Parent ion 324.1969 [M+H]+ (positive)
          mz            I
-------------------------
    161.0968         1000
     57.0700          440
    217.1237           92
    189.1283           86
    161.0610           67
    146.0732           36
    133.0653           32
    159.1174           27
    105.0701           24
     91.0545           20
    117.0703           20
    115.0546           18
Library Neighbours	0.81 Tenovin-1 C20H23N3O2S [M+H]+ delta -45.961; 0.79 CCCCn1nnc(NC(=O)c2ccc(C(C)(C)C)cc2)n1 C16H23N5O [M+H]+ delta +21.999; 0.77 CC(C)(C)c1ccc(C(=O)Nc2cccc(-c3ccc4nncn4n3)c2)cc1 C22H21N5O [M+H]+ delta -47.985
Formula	C21H25NO2
Precursor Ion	C21H26NO2+
Fragments	217.1237 C14H17O2+, 189.1283 C13H17O+, 161.0968 C11H13O+, 161.0610 C10H9O2+, 146.0732 C10H10O+, 133.0653 C9H9O+, 57.0700 C4H9+
Diagnostic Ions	57.0700 = butyl cation
Groups	amide, ketone, benzene ring
Smiles	Cc1ccccc1NC(=O)CCC(=O)c1ccc(C(C)(C)C)cc1
Instrument	Orbitrap ID-X
Collision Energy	60% (normalized)
